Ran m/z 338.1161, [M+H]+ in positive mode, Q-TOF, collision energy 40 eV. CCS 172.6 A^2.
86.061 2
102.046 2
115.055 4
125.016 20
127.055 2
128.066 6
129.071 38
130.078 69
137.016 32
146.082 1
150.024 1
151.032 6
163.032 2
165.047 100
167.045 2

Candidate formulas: C17H20ClNO4 (+2.2 ppm), C13H13F2N7O2 (-3.1 ppm), C12H21Cl2N5O2 (+4.7 ppm), C13H18F3N3O2S (+4.9 ppm), C10H16F5N3O4 (+8.1 ppm); 67 CHNOPSFCl formulas within 10 ppm
Molecular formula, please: C17H20ClNO4
Elemental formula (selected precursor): C17H21ClNO4+
Annotate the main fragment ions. 165.047 C10H10Cl+; 130.078 C10H10+; 129.071 C10H9+
Notable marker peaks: 125.016 = chlorobenzyl
Top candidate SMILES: O=C(O)CC1CN(C(=O)C2(c3cccc(Cl)c3)CCC2)CCO1
What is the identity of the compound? 2-{4-[1-(3-chlorophenyl)cyclobutanecarbonyl]morpholin-2-yl}acetic acid
